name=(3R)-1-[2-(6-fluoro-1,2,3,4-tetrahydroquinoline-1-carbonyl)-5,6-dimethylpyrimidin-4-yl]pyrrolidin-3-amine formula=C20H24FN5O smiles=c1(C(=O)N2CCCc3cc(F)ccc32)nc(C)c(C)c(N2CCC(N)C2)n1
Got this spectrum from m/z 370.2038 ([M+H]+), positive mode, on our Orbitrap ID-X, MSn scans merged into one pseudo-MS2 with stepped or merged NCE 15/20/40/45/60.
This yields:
tall | 191.129 [C10H15N4+] / 163.098 [C8H11N4+]
medium | 370.203 [C20H25FN5O+] / 174.103 [C10H12N3+] / 136.087 [C7H10N3+] / 121.076 / 109.076 [C6H9N2+] / 106.052 / 81.045
short | 122.071 [C6H8N3+] / 119.060 [C7H7N2+] / 117.057 / 95.060 / 70.065 [C4H8N+]
